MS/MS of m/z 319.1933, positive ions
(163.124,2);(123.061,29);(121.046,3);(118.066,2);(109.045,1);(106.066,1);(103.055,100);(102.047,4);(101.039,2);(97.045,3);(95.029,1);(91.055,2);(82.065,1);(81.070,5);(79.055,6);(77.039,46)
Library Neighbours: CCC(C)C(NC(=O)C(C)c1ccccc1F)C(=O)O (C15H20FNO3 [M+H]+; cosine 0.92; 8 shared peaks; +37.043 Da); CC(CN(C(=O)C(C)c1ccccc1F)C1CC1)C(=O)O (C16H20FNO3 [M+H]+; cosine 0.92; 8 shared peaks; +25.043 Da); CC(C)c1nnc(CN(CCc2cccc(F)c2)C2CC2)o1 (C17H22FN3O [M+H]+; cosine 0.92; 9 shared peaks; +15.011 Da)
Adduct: [M+H]+
Neutral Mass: 318.1856
Formula: C17H23FN4O
Fragments: 123.061 C8H8F+; 79.055 C6H7+; 77.039 C6H5+
Smiles: OCc1cn(C2CCCCC2NCCc2ccccc2F)nn1
Instrument: Bruker timsTOF Pro 2
Collision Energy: 60 eV
Ccs: 176.3
